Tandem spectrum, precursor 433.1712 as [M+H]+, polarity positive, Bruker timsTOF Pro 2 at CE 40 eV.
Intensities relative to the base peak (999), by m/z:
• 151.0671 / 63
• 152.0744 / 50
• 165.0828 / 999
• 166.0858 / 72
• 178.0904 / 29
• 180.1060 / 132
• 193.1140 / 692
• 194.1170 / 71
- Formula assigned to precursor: C21H26FN4O3S+
- Annotation, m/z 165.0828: C9H10FN2+
- Elemental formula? C21H25FN4O3S
- Assigned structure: c1c(F)ccc2c1N(CC(=O)N1c3ccc(S(N)(=O)=O)cc3CC1C)CCCN2C
